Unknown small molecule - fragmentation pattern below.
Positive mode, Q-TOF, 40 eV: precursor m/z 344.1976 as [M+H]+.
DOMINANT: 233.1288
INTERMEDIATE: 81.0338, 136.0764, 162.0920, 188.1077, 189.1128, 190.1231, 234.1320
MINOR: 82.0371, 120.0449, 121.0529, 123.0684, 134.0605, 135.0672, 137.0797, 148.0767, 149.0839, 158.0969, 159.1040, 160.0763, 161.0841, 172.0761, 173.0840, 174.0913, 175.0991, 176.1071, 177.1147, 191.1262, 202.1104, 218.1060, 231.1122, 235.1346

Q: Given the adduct [M+H]+, what is the neutral mass? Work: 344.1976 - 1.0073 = 343.1903 Da.
Only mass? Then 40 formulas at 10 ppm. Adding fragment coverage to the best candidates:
C19H25N3O3 +2.1 ppm, 93%
C13H26N7O2P +5.1 ppm, 91%
C12H22FN9O2 +6.6 ppm, 92%
C15H21N9O +10.0 ppm, 91%
Spectrum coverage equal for C19H25N3O3 and C12H22FN9O2. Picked C19H25N3O3, +2.1 ppm, RDBE 9.
So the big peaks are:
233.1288 C13H17N2O2+, loss of C6H9NO
190.1231 C12H16NO+, loss of C7H10N2O2
188.1077 C12H14NO+, loss of C7H12N2O2
136.0764 C8H10NO+, loss of C11H16N2O2
81.0338 C5H5O+, loss of C14H21N3O2
Fragments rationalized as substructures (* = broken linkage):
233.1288 *C(=O)NCC1CCN(c2ccccc2OC)C1
190.1231 *CC1CCN(c2ccccc2OC)C1
188.1077 *CC1CCN(c2ccccc2OC)C1
81.0338 *Cc1ccco1
Spectrum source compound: COc1ccccc1N1CCC(CNC(=O)N(C)Cc2ccco2)C1, C19H25N3O3.
